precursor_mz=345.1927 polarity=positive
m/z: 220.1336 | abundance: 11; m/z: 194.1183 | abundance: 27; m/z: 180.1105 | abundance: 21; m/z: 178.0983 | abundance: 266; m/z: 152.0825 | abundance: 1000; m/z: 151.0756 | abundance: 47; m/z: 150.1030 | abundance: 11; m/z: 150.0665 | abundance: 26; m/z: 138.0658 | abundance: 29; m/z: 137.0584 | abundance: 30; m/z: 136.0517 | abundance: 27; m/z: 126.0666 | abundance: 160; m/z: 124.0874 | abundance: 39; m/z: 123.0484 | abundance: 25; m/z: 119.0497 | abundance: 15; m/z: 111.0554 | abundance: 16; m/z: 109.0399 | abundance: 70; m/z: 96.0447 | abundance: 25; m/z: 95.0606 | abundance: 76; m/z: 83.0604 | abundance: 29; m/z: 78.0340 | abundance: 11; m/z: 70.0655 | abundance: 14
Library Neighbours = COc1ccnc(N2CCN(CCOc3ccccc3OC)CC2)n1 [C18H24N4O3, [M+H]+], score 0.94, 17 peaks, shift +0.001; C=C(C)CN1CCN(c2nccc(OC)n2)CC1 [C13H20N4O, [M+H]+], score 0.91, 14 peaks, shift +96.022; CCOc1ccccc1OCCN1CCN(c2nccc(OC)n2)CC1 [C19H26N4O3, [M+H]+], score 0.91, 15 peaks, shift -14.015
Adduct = [M+H]+
Neutral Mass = 344.1848
Candidate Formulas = C18H24N4O3 (+1.7 ppm), C13H25ClN8O (+4.2 ppm), C12H26F2N4O5 (-4.9 ppm), C16H21FN8 (-5.5 ppm), C16H23F3N4O (+8.8 ppm); 43 CHNOPSFCl formulas within 10 ppm
Formula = C18H24N4O3
Smiles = COc1ccc(OCCN2CCN(c3nccc(OC)n3)CC2)cc1
Instrument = Bruker timsTOF Pro 2
Collision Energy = 40 eV
Ccs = 188.8
